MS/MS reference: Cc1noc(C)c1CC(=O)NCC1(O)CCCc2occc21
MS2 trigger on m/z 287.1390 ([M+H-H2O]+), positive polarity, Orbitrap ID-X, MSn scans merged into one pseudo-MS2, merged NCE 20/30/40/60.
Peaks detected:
Strong, above 30% of base peak: 68.049 [C4H6N+] 77.038 [C6H5+] 79.054 [C6H7+] 105.070 [C8H9+] 110.060 [C6H8NO+] 133.065 [C9H9O+] 150.091 [C9H12NO+] 287.139 [C16H19N2O3+]
Medium, 5-30%: 43.018 [C2H3O+] 51.023 [C4H3+] 55.018 [C3H3O+] 93.057 [C6H7N+] 94.065 [C6H8N+] 95.049 [C6H7O+] 103.054 [C8H7+] 122.096 [C8H12N+] 155.081 [C7H11N2O2+]
Weak, below 5%: 53.039 [C4H5+] 65.038 [C5H5+] 115.054 [C9H7+]
